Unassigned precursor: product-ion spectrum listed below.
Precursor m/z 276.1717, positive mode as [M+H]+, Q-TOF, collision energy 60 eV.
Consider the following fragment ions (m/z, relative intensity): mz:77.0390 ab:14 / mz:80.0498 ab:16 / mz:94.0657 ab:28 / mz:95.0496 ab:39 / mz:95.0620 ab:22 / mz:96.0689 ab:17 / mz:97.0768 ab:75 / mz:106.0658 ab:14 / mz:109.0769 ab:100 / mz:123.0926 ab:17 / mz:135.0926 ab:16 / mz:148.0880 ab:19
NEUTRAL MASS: 275.1634
PRECURSOR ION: C15H22N3O2+
FRAGMENTS: 109.0769 C6H9N2+; 97.0768 C5H9N2+; 95.0620 C5H7N2+; 95.0496 C6H7O+; 94.0657 C6H8N+
FORMULA: C15H21N3O2
RDBE: 7
GROUPS: amide; pyrazole
SMILES: Cc1nn(C)cc1C1OCCC1NC(=O)C=C1CCC1
